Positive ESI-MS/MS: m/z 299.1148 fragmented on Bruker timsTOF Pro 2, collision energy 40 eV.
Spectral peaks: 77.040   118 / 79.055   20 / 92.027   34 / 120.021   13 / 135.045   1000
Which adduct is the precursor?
[M+H]+
Mass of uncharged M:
298.1066
Deduce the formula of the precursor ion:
C15H15N4O3+
Q: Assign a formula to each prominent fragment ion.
135.045 C8H7O2+, 77.040 C6H5+
Can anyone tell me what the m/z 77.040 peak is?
C6H5+
Determine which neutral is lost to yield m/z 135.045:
C7H8N4O
Which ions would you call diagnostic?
135.045 = methylenedioxybenzyl or methoxybenzoyl; 77.040 = phenyl
Empirical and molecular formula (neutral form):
C15H14N4O3
In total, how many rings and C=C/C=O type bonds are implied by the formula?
11
What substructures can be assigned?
amide, methoxy, benzene ring, furan
2D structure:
COc1ccccc1C(=O)NCc1nc(-c2ccco2)n[nH]1
Putative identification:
N-{[3-(furan-2-yl)-1H-1,2,4-triazol-5-yl]methyl}-2-methoxybenzamide
